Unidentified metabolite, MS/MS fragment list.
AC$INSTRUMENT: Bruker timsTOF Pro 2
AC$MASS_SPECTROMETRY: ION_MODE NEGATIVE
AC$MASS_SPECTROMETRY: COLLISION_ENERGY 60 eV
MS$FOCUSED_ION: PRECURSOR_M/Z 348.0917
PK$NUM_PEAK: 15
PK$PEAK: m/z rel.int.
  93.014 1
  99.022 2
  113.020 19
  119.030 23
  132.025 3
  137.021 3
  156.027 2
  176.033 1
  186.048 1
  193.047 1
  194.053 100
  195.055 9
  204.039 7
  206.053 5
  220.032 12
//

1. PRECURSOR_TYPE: [M-H]-
2. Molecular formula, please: C15H13F2N5O3
3. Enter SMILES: Cc1noc(COCC(=O)Nc2cc(-c3cccc(F)c3F)n[nH]2)n1
